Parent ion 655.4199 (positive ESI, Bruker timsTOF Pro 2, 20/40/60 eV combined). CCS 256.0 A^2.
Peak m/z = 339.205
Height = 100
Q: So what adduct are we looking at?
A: [2M+Na]+
Q: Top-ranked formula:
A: C19H28N2O2
Q: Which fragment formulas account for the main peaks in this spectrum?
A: 339.205 C19H28N2NaO2+
